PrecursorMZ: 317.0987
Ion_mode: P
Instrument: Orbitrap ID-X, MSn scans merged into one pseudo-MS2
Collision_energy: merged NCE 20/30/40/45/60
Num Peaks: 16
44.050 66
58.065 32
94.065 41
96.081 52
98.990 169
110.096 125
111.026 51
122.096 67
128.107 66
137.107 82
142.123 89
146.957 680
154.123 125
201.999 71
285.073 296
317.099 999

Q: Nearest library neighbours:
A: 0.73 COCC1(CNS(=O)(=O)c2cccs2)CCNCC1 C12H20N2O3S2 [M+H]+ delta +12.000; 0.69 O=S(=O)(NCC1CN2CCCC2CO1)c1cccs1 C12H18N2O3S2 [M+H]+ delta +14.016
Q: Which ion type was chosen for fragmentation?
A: [M+H]+
Q: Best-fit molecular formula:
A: C13H20N2O3S2
Q: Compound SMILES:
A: C1CN(C2CN(S(=O)(=O)c3cccs3)C2)CCC1OC
